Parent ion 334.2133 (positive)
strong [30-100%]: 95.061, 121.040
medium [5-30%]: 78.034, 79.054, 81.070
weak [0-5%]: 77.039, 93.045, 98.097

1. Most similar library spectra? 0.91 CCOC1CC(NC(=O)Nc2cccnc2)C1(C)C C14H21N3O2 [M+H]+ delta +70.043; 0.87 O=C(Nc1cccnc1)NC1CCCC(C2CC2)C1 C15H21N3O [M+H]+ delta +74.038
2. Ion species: [M+H]+
3. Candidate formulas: C11H27N9OS (+0.3 ppm), C18H27N3O3 (+2.3 ppm), C11H24FN9O2 (+7.0 ppm), C18H30ClF2N (+7.6 ppm), C23H27NO (-9.7 ppm); 18 CHNOPSFCl formulas within 10 ppm
4. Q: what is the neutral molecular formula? C18H27N3O3
5. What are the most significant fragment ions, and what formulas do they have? 121.040 C6H5N2O+, 95.061 C5H7N2+, 81.070 C6H9+, 79.054 C6H7+, 78.034 C5H4N+
6. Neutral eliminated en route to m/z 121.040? C12H23NO2
7. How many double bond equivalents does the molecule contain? 7
8. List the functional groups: alcohol; urea; pyridine
9. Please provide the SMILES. O=C(Nc1ccncc1)N(CC1(O)CCCC1)CC1(O)CCCC1
10. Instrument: Bruker timsTOF Pro 2
11. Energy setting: 60 eV
12. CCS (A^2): 186.4
